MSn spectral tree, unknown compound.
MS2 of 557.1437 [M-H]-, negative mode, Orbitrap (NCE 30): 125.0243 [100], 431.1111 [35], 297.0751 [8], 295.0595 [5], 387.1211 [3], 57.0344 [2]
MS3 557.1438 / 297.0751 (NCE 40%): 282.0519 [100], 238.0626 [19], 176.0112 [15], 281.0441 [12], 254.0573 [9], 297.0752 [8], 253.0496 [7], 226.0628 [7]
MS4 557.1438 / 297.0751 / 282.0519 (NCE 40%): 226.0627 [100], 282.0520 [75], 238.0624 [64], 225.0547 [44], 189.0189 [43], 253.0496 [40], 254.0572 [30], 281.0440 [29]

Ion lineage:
C31H25O10-, minus C14H12O5 gives C17H13O5-, minus CH3 gives C16H10O5-
1. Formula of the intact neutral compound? C31H26O10
2. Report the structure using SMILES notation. C1(=O)c2c(O)cc(O)cc2OC(c2ccc(OC)cc2)C1c1c(O)cc2c(c1O)CC(O)C(c1ccc(O)cc1)O2
